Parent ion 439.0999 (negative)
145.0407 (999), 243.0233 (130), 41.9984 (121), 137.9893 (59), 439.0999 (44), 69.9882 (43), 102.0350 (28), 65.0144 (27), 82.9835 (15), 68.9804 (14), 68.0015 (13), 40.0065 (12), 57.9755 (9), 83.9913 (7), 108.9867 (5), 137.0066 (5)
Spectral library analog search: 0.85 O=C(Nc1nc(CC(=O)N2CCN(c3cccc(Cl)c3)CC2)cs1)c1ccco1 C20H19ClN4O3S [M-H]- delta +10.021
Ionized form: [M-H]-
Which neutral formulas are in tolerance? C24H18F2O6 (+0.1 ppm), C22H21ClN4O2S (-0.5 ppm), C24H22Cl2N2O2 (+3.1 ppm), C14H20Cl2F2N8O2 (+4.0 ppm); 150 CHNOPSFCl formulas within 5 ppm
Composition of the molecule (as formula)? C22H21ClN4O2S
Formula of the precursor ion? C22H20ClN4O2S-
Give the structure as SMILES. c1sc(NC(=O)c2ccccc2)nc1CC(=O)N1CCN(c2ccccc2Cl)CC1
Instrument: Orbitrap ID-X, MSn scans merged into one pseudo-MS2
Which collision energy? stepped or merged NCE 20/40/60
